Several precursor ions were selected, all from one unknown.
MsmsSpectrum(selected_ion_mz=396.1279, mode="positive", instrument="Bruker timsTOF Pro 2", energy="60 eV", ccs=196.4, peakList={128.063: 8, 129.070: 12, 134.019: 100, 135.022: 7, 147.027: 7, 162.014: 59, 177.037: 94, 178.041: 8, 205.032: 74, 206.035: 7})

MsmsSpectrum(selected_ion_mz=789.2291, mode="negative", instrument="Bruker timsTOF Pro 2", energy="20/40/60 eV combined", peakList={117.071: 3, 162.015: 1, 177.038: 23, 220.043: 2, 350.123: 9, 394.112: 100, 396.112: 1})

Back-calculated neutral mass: 395.1206 from 396.1279 as [M+H]+, 395.1182 from 789.2291 as [2M-H]-.
{"formula": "C22H21NO4S", "fragments": "from the [2M-H]- precursor, 394.112 C22H20NO4S-, 177.038 C10H9OS-", "smiles": "COc1ccc2sc(C(=O)N3CC(C(=O)O)C(c4ccccc4)C3)c(C)c2c1"}
